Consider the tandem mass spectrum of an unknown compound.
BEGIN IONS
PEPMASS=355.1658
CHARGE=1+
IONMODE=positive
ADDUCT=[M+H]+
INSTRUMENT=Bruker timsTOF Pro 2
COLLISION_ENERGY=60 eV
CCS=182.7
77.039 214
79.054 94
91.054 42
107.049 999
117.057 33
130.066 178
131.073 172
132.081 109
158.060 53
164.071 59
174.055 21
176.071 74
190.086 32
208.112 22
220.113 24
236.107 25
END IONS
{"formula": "C20H22N2O4", "groups": "ester; amide; methoxy; aniline nitrogen; benzene ring", "smiles": "COC(=O)c1cccc2c1CCCN2Cc1cccc(OCC(N)=O)c1"}
